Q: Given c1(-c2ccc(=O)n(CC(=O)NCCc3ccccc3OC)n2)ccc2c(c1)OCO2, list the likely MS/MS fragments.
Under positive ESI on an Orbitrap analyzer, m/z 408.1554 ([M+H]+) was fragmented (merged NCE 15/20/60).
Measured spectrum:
strong (>30%): 257.0557 [C13H9N2O4+]
medium (5-30%): 135.0802 [C9H11O+] 152.1069 [C9H14NO+] 171.0552 [C10H7N2O+] 199.0502 [C11H7N2O2+] 201.0547 229.0611 [C12H9N2O3+] 408.1548 [C22H22N3O5+]
weak (<5%): 143.0602 [C9H7N2+] 155.0601 [C10H7N2+]
